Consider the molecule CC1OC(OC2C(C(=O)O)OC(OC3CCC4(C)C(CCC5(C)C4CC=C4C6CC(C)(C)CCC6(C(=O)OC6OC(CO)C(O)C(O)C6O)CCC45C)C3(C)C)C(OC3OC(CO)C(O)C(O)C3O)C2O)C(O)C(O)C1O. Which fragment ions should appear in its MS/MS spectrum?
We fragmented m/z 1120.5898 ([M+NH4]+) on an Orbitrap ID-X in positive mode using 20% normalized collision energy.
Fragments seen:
(85.0281,20) "C4H5O2+"
(111.0438,18) "C6H7O2+"
(129.0543,31) "C6H9O3+"
(145.0495,9) "C6H9O4+"
(147.0650,22) "C6H11O4+"
(159.0282,9) "C6H7O5+"
(163.0598,12) "C6H11O5+"
(191.1793,35)
(203.1793,9)
(205.1951,13)
(247.1694,21)
(261.1846,5)
(273.0974,14)
(287.0763,8)
(305.0872,19)
(309.1184,28)
(321.0825,11)
(323.0976,11)
(393.3531,10)
(439.3576,100)
